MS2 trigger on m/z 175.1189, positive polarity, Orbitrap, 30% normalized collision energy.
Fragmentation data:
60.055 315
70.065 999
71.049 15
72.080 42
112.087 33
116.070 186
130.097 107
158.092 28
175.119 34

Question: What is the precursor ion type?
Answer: [M+H]+
Question: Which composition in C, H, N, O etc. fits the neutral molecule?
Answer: C6H14N4O2
Question: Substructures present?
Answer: carboxylic acid, primary amine, guanidine
Question: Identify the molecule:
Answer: Arginine
Question: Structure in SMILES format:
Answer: NC(N)=NCCCC(N)C(=O)O
Question: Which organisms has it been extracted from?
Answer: Caenorhabditis elegans, Streptomyces clavuligerus, among others
